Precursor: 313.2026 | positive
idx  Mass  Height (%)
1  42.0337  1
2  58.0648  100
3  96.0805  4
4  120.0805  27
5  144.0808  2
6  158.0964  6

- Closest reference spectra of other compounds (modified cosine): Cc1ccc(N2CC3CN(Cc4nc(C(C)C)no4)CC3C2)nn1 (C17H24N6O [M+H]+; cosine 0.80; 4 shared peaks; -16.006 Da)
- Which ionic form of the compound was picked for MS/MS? [M+H]+
- Possible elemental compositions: C18H24N4O (+1.0 ppm), C10H28N6O3S (+3.1 ppm), C16H29N2O2P (-4.3 ppm); 10 CHNOPSFCl formulas within 5 ppm
- Chemical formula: C18H24N4O
- What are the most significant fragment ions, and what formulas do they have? 158.0964 C11H12N+; 120.0805 C8H10N+; 58.0648 C3H8N+
- Does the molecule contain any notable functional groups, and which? tertiary amine, aniline nitrogen, benzene ring, pyrrolidine
- Predicted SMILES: C1C2CN(Cc3nc(C(C)C)no3)CC2CN1c1ccccc1
- Which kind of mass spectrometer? Orbitrap ID-X
- CE: NCE 60
